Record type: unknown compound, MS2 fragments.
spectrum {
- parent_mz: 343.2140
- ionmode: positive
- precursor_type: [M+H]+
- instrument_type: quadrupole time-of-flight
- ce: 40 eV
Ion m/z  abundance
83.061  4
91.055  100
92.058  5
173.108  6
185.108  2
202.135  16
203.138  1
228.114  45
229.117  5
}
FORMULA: C19H26N4O2
SMILES: O=C(NCCc1nccn1Cc1ccccc1)NC1(CO)CCCC1
